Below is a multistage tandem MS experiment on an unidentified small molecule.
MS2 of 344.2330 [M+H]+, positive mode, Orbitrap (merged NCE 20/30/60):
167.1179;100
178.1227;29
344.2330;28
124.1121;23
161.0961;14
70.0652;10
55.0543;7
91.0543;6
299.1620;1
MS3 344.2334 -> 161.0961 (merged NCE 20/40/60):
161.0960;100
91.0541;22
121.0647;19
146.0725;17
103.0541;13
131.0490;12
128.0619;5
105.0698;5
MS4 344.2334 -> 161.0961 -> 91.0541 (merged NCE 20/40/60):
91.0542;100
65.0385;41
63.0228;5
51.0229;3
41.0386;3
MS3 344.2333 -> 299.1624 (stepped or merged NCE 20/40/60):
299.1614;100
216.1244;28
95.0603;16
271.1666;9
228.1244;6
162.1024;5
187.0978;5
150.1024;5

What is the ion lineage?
C20H30N3O2+ -(C9H17N3O)-> C11H13O+ -(C4H6O)-> C7H7+
C20H30N3O2+ -(C3H9)-> C17H21N3O2+
Determine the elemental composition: C20H29N3O2. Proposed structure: COc1ccc(C2CCN(C(=O)NC3CCN(C4CC4)CC3)C2)cc1.
